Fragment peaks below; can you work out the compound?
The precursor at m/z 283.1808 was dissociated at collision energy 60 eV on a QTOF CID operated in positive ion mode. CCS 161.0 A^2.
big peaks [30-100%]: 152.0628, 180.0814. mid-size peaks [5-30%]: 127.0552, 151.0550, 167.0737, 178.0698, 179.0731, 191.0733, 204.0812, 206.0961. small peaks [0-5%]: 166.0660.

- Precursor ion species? [M+H]+
- Formula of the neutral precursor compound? C18H22N2O
- Structure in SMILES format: CC(C)NCC(O)Cn1c2ccccc2c2ccccc21
